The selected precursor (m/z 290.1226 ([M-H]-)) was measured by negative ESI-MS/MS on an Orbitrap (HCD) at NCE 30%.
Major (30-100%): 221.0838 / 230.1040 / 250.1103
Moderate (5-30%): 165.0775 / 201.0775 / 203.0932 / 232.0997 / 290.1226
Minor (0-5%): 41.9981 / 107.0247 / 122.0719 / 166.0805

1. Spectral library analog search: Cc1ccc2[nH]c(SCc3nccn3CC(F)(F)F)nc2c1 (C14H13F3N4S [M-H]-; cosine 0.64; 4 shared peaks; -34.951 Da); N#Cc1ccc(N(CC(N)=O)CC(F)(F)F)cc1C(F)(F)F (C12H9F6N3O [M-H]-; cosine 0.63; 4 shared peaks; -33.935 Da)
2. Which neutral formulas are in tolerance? C9H21N7S2 (-0.4 ppm), C14H15F2N5 (+1.1 ppm), C13H22FNO3S (-1.9 ppm), C11H16F3N5O (-2.8 ppm), C11H22ClN5S (+4.9 ppm); 7 CHNOPSFCl formulas within 5 ppm
3. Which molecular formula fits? C11H16F3N5O
4. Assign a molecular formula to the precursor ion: C11H15F3N5O-
5. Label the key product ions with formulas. 250.1103 C11H13FN5O-; 232.0997 C11H11FN5-; 230.1040 C11H12N5O-; 221.0838 C10H10FN4O-; 203.0932 C10H11N4O-; 165.0775 C7H9N4O-; 122.0719 C6H8N3-; 41.9981 CNO-
6. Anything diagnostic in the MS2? 41.9981 = cyanate
7. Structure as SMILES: NCCC(NC(=O)c1n[nH]c2c1CNCC2)C(F)(F)F
